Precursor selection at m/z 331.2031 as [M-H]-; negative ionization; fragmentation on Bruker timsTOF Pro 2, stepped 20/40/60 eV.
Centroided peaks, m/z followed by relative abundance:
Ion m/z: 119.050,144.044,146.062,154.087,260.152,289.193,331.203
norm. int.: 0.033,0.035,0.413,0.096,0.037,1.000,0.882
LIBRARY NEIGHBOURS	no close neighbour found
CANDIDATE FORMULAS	C19H28N2O3 (+1.2 ppm), C16H29FN2O4 (-2.3 ppm), C19H28F4 (-7.0 ppm), C17H27F3N2O (+8.5 ppm); 18 CHNOPSFCl formulas within 10 ppm
FORMULA	C19H28N2O3
GROUPS	amide, benzene ring
SMILES	CCOc1ccc(C2CC2NC(=O)C(NC(C)=O)C(C)(C)C)cc1
